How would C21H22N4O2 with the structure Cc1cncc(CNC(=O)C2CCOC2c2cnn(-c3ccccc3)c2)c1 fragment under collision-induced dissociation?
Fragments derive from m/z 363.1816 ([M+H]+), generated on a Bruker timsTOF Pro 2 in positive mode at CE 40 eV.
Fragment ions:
strong (>30%): 106.065 [C7H8N+] 149.072 [C8H9N2O+] 215.118 [C13H15N2O+]
medium (5-30%): 77.039 [C6H5+] 94.065 [C6H8N+] 104.050 [C7H6N+] 108.081 [C7H10N+] 157.076 [C10H9N2+] 170.097 182.084 [C12H10N2+] 185.108 [C12H13N2+] 197.108 [C13H13N2+]
weak (<5%): 79.054 [C6H7+] 145.077 [C9H9N2+] 151.085 [C8H11N2O+] 169.078 [C11H9N2+] 195.093 [C13H11N2+] 277.145 [C17H17N4+]
CCS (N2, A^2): 185.6
